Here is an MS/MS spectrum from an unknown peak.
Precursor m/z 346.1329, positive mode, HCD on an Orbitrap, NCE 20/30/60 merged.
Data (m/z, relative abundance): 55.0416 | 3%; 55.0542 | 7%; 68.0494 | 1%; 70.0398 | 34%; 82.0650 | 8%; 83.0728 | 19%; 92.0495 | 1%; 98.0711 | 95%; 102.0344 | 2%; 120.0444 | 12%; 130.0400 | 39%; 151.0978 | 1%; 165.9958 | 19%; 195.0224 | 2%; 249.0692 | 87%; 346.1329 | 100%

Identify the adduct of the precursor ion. [M+H]+. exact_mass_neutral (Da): 345.1259. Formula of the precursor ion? C16H20N5O2S+. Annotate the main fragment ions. 249.0692 C12H13N2O2S+; 130.0400 C7H4N3+; 98.0711 C4H8N3+; 83.0728 C5H9N+; 70.0398 C2H4N3+. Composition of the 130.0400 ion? C7H4N3+. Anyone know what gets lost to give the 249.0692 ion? C4H7N3. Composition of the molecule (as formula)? C16H19N5O2S. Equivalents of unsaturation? 10. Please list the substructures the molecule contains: nitrile; sulfonamide; benzene ring; piperidine. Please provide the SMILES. CCn1cnnc1C1CCCCN1S(=O)(=O)c1cccc(C#N)c1.
